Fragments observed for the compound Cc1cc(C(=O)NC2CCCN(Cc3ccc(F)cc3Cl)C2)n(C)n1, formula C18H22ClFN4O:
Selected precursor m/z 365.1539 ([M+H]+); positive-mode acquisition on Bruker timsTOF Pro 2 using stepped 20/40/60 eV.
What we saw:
107.0296, int 5 <C7H4F+>
123.0558, int 7 <C6H7N2O+>
143.0065, int 100 <C7H5ClF+>
206.1296, int 4 <C11H16N3O+>
226.0799, int 15 <C12H14ClFN+>
365.1545, int 53 <C18H23ClFN4O+>
CCS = 190.9
